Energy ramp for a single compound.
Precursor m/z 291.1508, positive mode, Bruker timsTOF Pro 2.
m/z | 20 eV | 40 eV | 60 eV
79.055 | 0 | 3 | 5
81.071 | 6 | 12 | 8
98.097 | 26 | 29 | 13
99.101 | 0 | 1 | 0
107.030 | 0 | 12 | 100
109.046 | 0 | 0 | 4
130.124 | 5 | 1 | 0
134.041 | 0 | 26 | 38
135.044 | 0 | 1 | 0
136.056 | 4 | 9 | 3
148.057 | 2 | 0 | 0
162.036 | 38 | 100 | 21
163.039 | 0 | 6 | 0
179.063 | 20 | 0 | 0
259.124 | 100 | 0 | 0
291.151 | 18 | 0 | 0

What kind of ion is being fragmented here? [M+H]+
Give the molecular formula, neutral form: C16H19FN2O2
Any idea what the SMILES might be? COC1CCCCC1NC(=O)c1cc2c(F)cccc2[nH]1
